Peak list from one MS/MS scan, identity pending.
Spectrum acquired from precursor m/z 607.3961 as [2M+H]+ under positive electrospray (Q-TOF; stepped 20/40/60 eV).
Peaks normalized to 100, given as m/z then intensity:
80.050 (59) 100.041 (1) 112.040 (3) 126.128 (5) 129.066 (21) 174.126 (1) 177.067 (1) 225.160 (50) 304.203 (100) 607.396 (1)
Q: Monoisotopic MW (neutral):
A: 303.1947
Q: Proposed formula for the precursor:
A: C34H51N6O4+
Q: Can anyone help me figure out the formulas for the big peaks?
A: 304.203 C17H26N3O2+, 225.160 C12H21N2O2+, 129.066 C5H9N2O2+, 126.128 C8H16N+, 112.040 C5H6NO2+, 80.050 C5H6N+
Q: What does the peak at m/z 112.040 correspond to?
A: C5H6NO2+
Q: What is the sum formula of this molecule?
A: C17H25N3O2
Q: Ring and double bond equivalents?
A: 7
Q: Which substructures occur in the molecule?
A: amide, lactam
Q: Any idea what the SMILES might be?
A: C1CCCCC(N2CC(C(=O)NCc3ccc[nH]3)CC2=O)C1
